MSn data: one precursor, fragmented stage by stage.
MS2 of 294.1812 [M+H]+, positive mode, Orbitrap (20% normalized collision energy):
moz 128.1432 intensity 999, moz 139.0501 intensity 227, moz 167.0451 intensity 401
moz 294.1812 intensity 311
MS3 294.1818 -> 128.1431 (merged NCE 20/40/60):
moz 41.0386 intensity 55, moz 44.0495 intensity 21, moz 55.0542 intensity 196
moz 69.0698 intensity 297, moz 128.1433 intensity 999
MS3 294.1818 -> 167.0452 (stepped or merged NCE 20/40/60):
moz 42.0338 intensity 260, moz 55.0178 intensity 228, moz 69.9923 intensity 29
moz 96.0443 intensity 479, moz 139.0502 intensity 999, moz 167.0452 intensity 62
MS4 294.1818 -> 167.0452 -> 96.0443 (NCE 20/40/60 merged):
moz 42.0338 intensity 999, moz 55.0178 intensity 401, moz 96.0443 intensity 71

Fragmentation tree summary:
C15H24N3O3+ -(C7H6N2O3)-> C8H18N+
C15H24N3O3+ -(C8H17N)-> C7H7N2O3+ -(C2HNO2)-> C5H6NO+
What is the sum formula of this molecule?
C15H23N3O3
Can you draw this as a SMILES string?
Cc1[nH]c(=O)[nH]c(=O)c1CC(=O)N1CC(C)CCCC1C
